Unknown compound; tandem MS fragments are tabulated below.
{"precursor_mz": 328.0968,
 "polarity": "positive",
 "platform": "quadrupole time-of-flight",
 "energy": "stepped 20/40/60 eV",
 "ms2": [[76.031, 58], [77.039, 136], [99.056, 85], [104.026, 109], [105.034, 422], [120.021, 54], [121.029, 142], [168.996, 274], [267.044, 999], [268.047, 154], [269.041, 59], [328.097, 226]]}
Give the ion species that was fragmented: [M+H]+. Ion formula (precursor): C13H18N3O5S+. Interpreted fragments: 267.044 C11H11N2O4S+; 168.996 C7H5O3S+; 105.034 C7H5O+; 99.056 C4H7N2O+; 77.039 C6H5+. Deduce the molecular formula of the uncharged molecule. C13H17N3O5S. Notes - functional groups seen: amide; lactam; sulfonamide; benzene ring; piperazine. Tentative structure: CON(C)C(=O)c1cccc(S(=O)(=O)N2CCNC(=O)C2)c1.
